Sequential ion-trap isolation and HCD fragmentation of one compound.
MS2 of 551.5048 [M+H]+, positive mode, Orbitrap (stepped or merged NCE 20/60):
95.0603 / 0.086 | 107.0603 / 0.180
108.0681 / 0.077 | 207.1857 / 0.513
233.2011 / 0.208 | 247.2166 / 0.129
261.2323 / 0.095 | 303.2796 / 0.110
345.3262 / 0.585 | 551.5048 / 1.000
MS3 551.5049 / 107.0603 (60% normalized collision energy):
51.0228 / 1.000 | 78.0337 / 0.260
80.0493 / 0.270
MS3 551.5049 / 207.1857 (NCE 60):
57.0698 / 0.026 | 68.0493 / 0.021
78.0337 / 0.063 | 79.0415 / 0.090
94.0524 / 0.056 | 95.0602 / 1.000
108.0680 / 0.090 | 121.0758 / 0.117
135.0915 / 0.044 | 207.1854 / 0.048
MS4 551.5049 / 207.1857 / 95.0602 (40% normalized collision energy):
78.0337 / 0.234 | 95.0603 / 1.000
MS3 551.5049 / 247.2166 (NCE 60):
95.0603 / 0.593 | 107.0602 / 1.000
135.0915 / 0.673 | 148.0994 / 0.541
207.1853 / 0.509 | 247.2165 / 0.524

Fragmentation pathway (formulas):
C36H63N4+, minus C30H56N2 gives C6H7N2+
C36H63N4+, minus C23H40N2 gives C13H23N2+, minus C8H16 gives C5H7N2+
C36H63N4+, minus C20H36N2 gives C16H27N2+
1. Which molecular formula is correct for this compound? C36H62N4
2. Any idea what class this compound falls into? Hydropyridines
3. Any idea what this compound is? Octenidine
4. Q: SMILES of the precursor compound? CCCCCCCCN=c1ccn(CCCCCCCCCCn2ccc(=NCCCCCCCC)cc2)cc1
